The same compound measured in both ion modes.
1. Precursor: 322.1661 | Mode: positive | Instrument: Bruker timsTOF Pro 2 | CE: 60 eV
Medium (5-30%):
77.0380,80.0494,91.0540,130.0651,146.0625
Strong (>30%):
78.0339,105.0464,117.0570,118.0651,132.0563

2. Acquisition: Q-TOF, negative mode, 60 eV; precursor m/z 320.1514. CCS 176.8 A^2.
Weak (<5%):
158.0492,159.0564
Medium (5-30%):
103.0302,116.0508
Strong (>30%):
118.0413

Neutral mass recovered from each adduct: 321.1588 from 322.1661 as [M+H]+, 321.1587 from 320.1514 as [M-H]-.
formula: C18H19N5O
fragments: from the [M-H]- precursor, 118.0413 C6H4N3-; 116.0508 C8H6N-; 103.0302 C6H3N2-
smiles: CCN1C(=O)CC(CNc2ccncc2C#N)C1c1cccnc1
